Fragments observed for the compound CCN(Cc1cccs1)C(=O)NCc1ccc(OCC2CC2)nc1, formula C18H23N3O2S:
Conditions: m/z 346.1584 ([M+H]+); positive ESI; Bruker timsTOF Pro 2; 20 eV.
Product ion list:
97.011 2 [C5H5S+] | 101.071 3 [C4H9N2O+] | 108.045 4 [C6H6NO+] | 151.051 6 [C7H7N2O2+] | 162.092 3 [C10H12NO+] | 168.049 2 [C8H10NOS+] | 185.075 16 [C8H13N2OS+] | 205.098 6 [C11H13N2O2+] | 239.122 3 | 292.112 100 [C14H18N3O2S+] | 294.109 7 | 346.159 28 [C18H24N3O2S+]
CCS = 186.7
